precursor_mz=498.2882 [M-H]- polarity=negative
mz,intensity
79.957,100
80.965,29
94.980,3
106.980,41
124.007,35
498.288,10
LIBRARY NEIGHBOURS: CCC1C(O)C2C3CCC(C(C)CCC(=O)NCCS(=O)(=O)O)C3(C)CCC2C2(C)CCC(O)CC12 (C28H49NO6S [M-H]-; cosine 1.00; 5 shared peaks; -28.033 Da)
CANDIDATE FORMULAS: C24H42ClF4N3O (+0.4 ppm), C19H40ClF2N9O2 (-1.4 ppm), C26H45NO6S (-2.6 ppm), C24H39F2N5O4 (-3.1 ppm); 51 CHNOPSFCl formulas within 5 ppm
FORMULA: C26H45NO6S
PRECURSOR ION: C26H44NO6S-
DIAGNOSTIC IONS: 124.007 = taurine; 79.957 = SO3 radical anion
SMILES: CC(CCC(=O)NCCS(=O)(=O)O)C1CCC2C3C(O)CC4CC(O)CCC4(C)C3CCC12C
MAIN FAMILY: Hominidae
INSTRUMENT: Orbitrap ID-X
COLLISION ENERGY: NCE 75%
